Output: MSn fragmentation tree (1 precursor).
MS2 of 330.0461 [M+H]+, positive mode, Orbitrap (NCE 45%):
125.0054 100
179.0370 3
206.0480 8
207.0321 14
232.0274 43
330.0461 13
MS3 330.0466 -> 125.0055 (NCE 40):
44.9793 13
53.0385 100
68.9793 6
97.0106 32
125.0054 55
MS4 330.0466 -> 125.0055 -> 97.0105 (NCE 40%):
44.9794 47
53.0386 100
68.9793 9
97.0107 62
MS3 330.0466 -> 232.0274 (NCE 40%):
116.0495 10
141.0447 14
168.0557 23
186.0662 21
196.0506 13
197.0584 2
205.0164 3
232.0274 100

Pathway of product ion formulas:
C16H13ClN3OS+ -(C10H8ClN3)-> C6H5OS+ -(CO)-> C5H5S+
C16H13ClN3OS+ -(C5H6S)-> C11H7ClN3O+
- what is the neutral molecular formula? C16H12ClN3OS
- Connectivity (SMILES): Cc1ccc(C(=O)Nc2cnc(-c3cccc(Cl)c3)nc2)s1
